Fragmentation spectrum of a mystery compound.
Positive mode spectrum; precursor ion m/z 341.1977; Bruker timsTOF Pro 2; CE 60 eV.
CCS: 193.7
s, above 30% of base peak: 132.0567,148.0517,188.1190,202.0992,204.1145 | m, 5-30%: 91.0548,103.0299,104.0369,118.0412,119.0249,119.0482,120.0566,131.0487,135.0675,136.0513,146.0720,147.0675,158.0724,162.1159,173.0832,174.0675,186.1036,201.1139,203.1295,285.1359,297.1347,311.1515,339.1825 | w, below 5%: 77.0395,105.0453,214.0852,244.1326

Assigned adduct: [M+H]+. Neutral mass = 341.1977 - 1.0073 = 340.1904 Da.
A 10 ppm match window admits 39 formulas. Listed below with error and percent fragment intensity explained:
C19H24N4O2 +1.5 ppm, 100%
C17H29N2O3P -3.4 ppm, 90%
C18H29ClN2O2 -3.9 ppm, 85%
C14H25ClN8 +4.0 ppm, 89%
C12H21FN10O +6.0 ppm, 100%
Fragment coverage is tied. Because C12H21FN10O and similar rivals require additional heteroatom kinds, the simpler C19H24N4O2 is chosen (+1.5 ppm; RDBE 10).
Can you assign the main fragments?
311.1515 C17H19N4O2+, loss of C2H6
285.1359 C15H17N4O2+, loss of C4H8
202.0992 C11H12N3O+, loss of C8H13NO
201.1139 C11H13N4+, loss of C8H12O2
186.1036 C11H12N3+, loss of C8H13NO2
174.0675 C9H8N3O+, loss of C10H17NO
148.0517 C7H6N3O+, loss of C12H19NO
147.0675 C7H7N4+, loss of C12H18O2
132.0567 C7H6N3+, loss of C12H19NO2
Substructure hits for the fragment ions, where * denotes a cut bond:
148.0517 *c1ccc(-c2noc(*)n2)cn1
Answer: C19H24N4O2, c1cc(N2CCCCC2)ncc1-c1noc(C2CC23CCOCC3)n1
